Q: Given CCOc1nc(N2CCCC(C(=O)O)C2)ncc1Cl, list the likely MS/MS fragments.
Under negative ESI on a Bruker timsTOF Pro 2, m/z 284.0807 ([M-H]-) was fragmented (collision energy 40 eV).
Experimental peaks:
#m/z (Th), Rel. Int., annotation
100.9904, 15, C3H2ClN2-
143.9961, 100, C4H3ClN3O-
164.1167, 28, 
212.0595, 58, C9H11ClN3O-
